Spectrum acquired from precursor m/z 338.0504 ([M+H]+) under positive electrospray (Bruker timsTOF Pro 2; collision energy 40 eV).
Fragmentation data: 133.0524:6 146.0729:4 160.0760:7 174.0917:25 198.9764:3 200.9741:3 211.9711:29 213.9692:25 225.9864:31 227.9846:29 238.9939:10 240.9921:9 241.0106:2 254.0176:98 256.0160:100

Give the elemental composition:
C14H16BrN3O2
Propose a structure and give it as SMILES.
Cc1nnc(CN2CC(C)Oc3cc(C)c(Br)cc32)o1
